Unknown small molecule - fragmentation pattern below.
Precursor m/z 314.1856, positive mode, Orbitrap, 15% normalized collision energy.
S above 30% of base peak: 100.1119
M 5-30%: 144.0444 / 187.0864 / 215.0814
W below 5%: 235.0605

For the [M+H]+ case the neutral comes to 314.1856 - 1.0073 = 313.1783 Da.
With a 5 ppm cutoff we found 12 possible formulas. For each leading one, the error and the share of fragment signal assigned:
C10H27N5O4S -0.2 ppm, 95%
C18H23N3O2 -2.2 ppm, 99%
C9H25FN7O2P -2.6 ppm, 99%
Fragment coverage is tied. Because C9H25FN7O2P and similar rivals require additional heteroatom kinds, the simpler C18H23N3O2 is chosen (-2.2 ppm; RDBE 9).
Assign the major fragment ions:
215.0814 C12H11N2O2+, loss of C6H13N
187.0864 C11H11N2O+, loss of C7H13NO
144.0444 C9H6NO+, loss of C9H18N2O
100.1119 C6H14N+, loss of C12H10N2O2
The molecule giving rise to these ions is CC(NC(=O)c1cc2ccccn2c1)C(=O)N1CCCCC1C (C18H23N3O2).
